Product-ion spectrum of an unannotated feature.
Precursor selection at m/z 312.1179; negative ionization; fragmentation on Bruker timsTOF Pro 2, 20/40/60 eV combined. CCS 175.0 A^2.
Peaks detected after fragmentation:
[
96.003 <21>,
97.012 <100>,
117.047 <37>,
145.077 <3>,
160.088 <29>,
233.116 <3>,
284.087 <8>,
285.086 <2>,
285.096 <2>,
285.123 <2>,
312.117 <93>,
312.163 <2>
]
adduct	[M-H]-
fragments	284.087 C15H14N3OS-, 160.088 C9H10N3-, 117.047 C7H5N2-, 97.012 C5H5S-, 96.003 C5H4S-
formula	C17H19N3OS
rdbe	10
groups	amide; benzene ring; thiophene; imidazole
smiles	CCn1c(C(C)NC(=O)Cc2cccs2)nc2ccccc21
name	N-[1-(1-ethyl-1H-1,3-benzodiazol-2-yl)ethyl]-2-(thiophen-2-yl)acetamide
